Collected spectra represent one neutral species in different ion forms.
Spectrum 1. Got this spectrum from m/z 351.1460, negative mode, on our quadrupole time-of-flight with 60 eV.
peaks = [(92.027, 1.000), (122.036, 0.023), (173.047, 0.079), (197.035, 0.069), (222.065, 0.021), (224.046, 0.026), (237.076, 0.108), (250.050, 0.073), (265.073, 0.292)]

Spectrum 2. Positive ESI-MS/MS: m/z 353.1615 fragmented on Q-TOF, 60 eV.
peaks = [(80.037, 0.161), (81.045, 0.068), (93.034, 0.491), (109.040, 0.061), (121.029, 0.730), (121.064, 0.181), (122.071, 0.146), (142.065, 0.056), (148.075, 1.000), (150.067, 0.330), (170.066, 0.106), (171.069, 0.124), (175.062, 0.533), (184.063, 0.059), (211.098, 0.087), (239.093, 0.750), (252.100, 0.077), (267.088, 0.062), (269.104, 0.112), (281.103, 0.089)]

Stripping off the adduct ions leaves 352.1533 from 351.1460 as [M-H]-, 352.1542 from 353.1615 as [M+H]+.
FORMULA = C19H20N4O3
FRAGMENTS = from the [M+H]+ precursor, 239.093 C13H11N4O+; 175.062 C8H7N4O+; 148.075 C9H10NO+; 121.029 C7H5O2+; 93.034 C6H5O+
SMILES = Cc1nc2ccc(NC(=O)c3cccc(OCC4CCCO4)c3)cn2n1
